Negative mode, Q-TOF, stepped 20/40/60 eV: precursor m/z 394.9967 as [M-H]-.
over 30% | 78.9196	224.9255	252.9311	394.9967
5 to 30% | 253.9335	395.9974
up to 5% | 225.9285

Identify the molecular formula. C18H13BrN4S. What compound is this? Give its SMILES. Brc1ccccc1-c1nnc(SCc2cccc3cccnc23)[nH]1. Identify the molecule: 8-({[5-(2-bromophenyl)-4H-1,2,4-triazol-3-yl]sulfanyl}methyl)quinoline.
